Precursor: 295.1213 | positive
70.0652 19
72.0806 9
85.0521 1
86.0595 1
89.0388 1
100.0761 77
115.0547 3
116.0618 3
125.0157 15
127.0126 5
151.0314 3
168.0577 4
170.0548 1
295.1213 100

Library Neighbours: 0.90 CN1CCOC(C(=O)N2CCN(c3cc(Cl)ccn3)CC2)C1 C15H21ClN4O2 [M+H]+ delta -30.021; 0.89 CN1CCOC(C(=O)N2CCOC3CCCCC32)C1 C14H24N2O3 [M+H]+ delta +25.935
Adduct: [M+H]+
Candidate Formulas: C8H18F4N4OS (+0.9 ppm), C15H19ClN2O2 (+1.8 ppm), C13H24ClO3P (-3.9 ppm), C13H15FN4O3 (+4.1 ppm), C16H14N4O2 (+8.0 ppm); 33 CHNOPSFCl formulas within 10 ppm
Formula: C15H19ClN2O2
Fragments: 168.0577 C9H11ClN+, 151.0314 C9H8Cl+, 125.0157 C7H6Cl+, 116.0618 C9H8+, 100.0761 C5H10NO+, 72.0806 C4H10N+, 70.0652 C4H8N+
Diagnostic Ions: 125.0157 = chlorobenzyl, 100.0761 = methylene-morpholinium
Smiles: CN1CCOC(C(=O)N2CC(c3ccc(Cl)cc3)C2)C1
Instrument: Bruker timsTOF Pro 2
Collision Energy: 20/40/60 eV combined
Ccs: 179.6
